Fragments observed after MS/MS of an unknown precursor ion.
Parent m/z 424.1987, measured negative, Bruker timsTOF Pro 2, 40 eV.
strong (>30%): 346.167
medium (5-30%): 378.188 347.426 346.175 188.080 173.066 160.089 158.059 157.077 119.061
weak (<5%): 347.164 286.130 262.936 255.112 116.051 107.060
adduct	[M+HCOO]-
neutral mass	379.2008
precursor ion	C22H26N5O4-
fragments	346.167 C20H20N5O-; 286.130 C14H16N5O2-; 160.089 C9H10N3-; 157.077 C10H9N2-; 119.061 C7H7N2-
formula	C21H25N5O2
rdbe	12
groups	amide; methoxy; benzene ring; pyrazole
smiles	COCCn1cc2c(n1)C(NC(=O)c1cnn(Cc3ccccc3)c1)CCC2
name	1-benzyl-N-[2-(2-methoxyethyl)-4,5,6,7-tetrahydro-2H-indazol-7-yl]-1H-pyrazole-4-carboxamide
